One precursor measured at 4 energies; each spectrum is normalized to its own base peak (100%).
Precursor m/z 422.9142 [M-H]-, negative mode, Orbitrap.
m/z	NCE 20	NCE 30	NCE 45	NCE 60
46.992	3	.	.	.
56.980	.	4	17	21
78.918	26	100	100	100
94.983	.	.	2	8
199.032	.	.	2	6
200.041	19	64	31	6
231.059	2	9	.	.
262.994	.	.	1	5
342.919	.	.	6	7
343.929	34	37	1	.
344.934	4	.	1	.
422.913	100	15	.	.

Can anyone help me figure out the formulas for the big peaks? 343.929 C11H9BrN2O2S2-. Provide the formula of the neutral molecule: C12H13BrN2O4S3. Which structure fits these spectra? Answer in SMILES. CN(c1cccc(NS(=O)(=O)c2ccc(Br)s2)c1)S(C)(=O)=O.
